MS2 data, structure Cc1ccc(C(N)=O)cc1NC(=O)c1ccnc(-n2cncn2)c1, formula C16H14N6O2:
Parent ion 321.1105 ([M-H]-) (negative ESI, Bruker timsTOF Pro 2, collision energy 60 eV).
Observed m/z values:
68.025 (100) "C2H2N3-"; 132.045 (7) "C8H6NO-"; 145.050 (4) "C7H5N4-"; 157.042 (6) "C9H5N2O-"
